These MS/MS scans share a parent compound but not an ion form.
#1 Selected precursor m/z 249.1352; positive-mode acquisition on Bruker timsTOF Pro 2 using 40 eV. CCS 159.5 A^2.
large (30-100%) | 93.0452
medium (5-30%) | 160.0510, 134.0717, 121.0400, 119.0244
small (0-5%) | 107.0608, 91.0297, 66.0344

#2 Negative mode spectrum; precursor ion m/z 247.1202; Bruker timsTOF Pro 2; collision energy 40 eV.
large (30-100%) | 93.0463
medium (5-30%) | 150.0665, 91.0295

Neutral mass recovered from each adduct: 248.1279 from 249.1352 as [M+H]+; 248.1275 from 247.1202 as [M-H]-.
Q: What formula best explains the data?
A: C12H16N4O2
Q: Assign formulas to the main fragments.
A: from the [M+H]+ precursor, 160.0510 C8H6N3O+; 134.0717 C7H8N3+; 121.0400 C6H5N2O+; 119.0244 C6H3N2O+; 93.0452 C5H5N2+
Q: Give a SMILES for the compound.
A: C(NC(=O)Nc1cccc(C(=O)NC)n1)C(=C)C
